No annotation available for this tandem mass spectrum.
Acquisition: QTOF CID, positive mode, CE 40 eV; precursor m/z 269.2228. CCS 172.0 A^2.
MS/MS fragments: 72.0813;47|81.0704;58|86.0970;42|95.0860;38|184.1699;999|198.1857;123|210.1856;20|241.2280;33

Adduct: [M+H]+
Formula: C15H28N2O2
Groups: lactam; tertiary amine; piperazine
Smiles: CC1C(=O)N(C)CCN1CCCCC1CCOCC1
